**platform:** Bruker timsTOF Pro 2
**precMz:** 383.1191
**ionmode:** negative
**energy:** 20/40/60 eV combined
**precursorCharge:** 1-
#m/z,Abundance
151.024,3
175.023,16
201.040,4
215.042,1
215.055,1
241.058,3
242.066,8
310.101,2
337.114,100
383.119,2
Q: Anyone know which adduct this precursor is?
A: [M+HCOO]-
Q: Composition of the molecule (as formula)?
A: C13H13F3N8
Q: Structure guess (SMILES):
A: Cc1cc(N2CCn3c(C)nnc3C2)n2nc(C(F)(F)F)nc2n1
